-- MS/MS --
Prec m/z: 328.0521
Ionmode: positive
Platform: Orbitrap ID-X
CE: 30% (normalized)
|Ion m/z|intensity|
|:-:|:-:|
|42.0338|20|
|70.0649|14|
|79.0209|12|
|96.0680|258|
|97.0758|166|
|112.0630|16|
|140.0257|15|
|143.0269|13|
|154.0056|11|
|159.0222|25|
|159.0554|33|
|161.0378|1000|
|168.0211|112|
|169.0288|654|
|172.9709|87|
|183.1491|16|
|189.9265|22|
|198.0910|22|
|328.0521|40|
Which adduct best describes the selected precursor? [M+H]+
Monoisotopic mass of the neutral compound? 327.0444
Proposed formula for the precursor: C13H15ClN3O3S+
Fragment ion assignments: 168.0211 C8H7ClNO+; 161.0378 C5H9N2O2S+; 97.0758 C5H9N2+; 96.0680 C5H8N2+
Q: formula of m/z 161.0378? C5H9N2O2S+
The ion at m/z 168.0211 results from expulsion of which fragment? C5H8N2O2S
Formula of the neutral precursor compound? C13H14ClN3O3S
What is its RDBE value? 8
Substructures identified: aniline nitrogen, sulfonamide, benzene ring, pyrazole, aryl chloride
Identify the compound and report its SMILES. Cc1n[nH]c(C)c1S(=O)(=O)N1CCOc2ccc(Cl)cc21
Title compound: 6-chloro-4-[(3,5-dimethyl-1H-pyrazol-4-yl)sulfonyl]-3,4-dihydro-2H-1,4-benzoxazine
